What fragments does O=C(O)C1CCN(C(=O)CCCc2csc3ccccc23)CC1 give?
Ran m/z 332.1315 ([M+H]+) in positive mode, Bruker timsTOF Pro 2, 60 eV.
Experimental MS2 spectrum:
major [> 30 %]: 147.0266 [C9H7S+]
moderate [5–30 %]: 77.0384 [C6H5+] 79.0542 [C6H7+] 84.0805 [C5H10N+] 91.0546 94.0657 [C6H8N+] 103.0544 105.0702 112.0759 [C6H10NO+] 115.0548 117.0702 128.0625 133.0651 [C9H9O+] 134.0187 [C8H6S+] 141.0697 142.0779 161.0422 [C10H9S+] 184.0345 [C12H8S+] 185.0424 [C12H9S+]
